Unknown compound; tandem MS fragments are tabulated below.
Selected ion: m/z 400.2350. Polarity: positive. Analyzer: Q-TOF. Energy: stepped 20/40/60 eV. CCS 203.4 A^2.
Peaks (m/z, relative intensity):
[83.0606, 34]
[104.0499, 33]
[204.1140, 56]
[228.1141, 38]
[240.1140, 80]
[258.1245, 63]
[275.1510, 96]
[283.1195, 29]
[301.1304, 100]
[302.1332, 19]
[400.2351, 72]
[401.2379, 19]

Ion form [M+H]+; neutral M computed as 400.2350 - 1.0073 = 399.2277.
The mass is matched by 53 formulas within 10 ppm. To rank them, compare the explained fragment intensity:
C21H29N5O3 +1.7 ppm, 93%
C21H29F4N3 -5.1 ppm, 88%
C16H30ClN9O +3.9 ppm, 72%
The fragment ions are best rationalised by C21H29N5O3 (delta +1.7 ppm, RDBE 10).
Peak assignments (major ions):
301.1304 C15H17N4O3+, loss of C6H13N
283.1195 C15H15N4O2+, loss of C6H15NO
275.1510 C14H19N4O2+, loss of C7H11NO
258.1245 C14H16N3O2+, loss of C7H14N2O
240.1140 C14H14N3O+, loss of C7H16N2O2
228.1141 C13H14N3O+, loss of C8H16N2O2
204.1140 C11H14N3O+, loss of C10H16N2O2
83.0606 C4H7N2+, loss of C17H23N3O3
Portions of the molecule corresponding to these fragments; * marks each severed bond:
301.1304 *C(=O)NCCC(=O)Nc1c(C)n(C)n(-c2ccccc2)c1=O
275.1510 *NCCC(=O)Nc1c(C)n(C)n(-c2ccccc2)c1=O
258.1245 *CCC(=O)Nc1c(C)n(C)n(-c2ccccc2)c1=O
204.1140 *Nc1c(C)n(C)n(-c2ccccc2)c1=O
Structure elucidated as Cc1c(NC(=O)CCNC(=O)NC2CCCCC2)c(=O)n(-c2ccccc2)n1C; its formula is C21H29N5O3.
